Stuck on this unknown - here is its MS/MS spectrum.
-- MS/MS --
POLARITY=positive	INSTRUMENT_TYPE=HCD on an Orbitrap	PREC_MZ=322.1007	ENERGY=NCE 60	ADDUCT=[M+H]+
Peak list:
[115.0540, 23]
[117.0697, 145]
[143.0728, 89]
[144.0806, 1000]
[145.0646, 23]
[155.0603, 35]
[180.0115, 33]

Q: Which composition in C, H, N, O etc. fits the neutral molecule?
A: C18H15N3OS
Q: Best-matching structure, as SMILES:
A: N(CCc1c[nH]c2ccccc12)C(=O)c1nc2ccccc2s1
